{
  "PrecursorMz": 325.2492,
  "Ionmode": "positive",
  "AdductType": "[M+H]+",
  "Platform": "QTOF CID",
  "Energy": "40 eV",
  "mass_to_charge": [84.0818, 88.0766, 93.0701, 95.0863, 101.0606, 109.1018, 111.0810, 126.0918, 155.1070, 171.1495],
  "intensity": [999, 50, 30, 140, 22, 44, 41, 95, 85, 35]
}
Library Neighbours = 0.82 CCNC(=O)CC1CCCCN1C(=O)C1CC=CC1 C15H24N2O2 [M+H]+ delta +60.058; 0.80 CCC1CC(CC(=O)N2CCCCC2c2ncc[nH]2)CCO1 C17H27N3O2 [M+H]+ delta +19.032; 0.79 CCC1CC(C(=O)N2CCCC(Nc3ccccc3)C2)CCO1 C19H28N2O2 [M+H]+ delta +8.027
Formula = C18H32N2O3
Fragments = 126.0918 C7H12NO+, 95.0863 C7H11+, 84.0818 C5H10N+
Diagnostic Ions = 84.0818 = tetrahydropyridinium (piperidine type)
Smiles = CCNC(=O)CC1CCCCN1C(=O)CC1CCOC(CC)C1
